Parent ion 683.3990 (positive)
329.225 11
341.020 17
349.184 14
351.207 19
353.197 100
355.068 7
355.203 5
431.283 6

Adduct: [2M+Na]+
Formula: C18H26N4O2
Instrument: Bruker timsTOF Pro 2
Collision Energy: 20 eV
Ccs: 245.1
